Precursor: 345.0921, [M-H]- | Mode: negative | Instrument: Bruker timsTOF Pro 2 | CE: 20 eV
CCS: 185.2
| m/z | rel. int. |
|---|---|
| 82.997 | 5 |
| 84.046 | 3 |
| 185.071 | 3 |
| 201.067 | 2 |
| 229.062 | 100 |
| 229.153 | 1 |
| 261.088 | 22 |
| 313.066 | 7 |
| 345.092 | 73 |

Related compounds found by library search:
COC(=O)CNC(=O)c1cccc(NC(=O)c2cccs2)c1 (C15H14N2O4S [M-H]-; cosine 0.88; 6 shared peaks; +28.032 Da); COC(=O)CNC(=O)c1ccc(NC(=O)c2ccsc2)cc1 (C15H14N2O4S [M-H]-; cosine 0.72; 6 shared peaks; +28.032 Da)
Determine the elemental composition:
C17H18N2O4S
Label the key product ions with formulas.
313.066 C16H13N2O3S-; 261.088 C13H13N2O4-; 229.062 C12H9N2O3-; 185.071 C11H9N2O-; 82.997 C4H3S-
Can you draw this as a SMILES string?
c1(NC(=O)c2cccs2)cccc(C(=O)NCCCC(=O)OC)c1
